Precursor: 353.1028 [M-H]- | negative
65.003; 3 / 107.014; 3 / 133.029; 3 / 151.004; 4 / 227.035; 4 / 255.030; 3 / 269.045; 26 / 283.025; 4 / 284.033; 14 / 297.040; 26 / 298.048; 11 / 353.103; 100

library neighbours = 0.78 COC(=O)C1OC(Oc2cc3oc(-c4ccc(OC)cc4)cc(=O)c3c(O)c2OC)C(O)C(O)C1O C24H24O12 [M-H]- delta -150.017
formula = C20H18O6
fragments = 298.048 C16H10O6-, 297.040 C16H9O6-, 284.033 C15H8O6-, 283.025 C15H7O6-, 269.045 C15H9O5-, 255.030 C14H7O5-, 151.004 C7H3O4-, 107.014 C6H3O2-
class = Phenylpropanoids and polyketides / Isoflavonoids
np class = Shikimates and Phenylpropanoids > Isoflavonoids
smiles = c1(=O)c(-c2cc(O)c(O)c(CC=C(C)C)c2)coc2cc(O)cc(O)c12
name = Glycyrrhisoflavone
reported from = Glycyrrhiza uralensis, Glycyrrhiza inflata
instrument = Orbitrap ID-X, MSn scans merged into one pseudo-MS2
collision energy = stepped or merged NCE 20/40/60
